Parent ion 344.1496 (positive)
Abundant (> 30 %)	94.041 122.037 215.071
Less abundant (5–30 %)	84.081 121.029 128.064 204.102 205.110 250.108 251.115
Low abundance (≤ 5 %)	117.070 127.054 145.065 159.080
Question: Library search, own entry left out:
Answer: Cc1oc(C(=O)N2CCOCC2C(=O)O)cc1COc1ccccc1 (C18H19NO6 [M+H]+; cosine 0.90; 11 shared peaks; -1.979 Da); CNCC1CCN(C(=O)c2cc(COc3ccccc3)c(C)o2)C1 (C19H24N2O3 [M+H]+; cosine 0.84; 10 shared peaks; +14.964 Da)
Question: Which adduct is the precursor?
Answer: [M+H]+
Question: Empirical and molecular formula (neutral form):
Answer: C19H21NO5
Question: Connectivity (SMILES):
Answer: Cc1oc(C(=O)N2CCC(C)(C(=O)O)C2)cc1COc1ccccc1
Question: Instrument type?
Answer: Bruker timsTOF Pro 2
Question: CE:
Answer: 40 eV
Question: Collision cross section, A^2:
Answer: 186.0
